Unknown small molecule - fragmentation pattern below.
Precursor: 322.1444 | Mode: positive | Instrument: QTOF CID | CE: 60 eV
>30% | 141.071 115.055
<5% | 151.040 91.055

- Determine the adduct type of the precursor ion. [M+H]+
- Neutral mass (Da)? 321.1365
- Assign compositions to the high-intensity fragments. 141.071 C11H9+
- Any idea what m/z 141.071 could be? C11H9+
- Neutral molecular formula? C20H19NO3
- Propose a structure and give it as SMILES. c1c(OC)ccc(C(=O)N(C)Cc2ccc3ccccc3c2)c1O
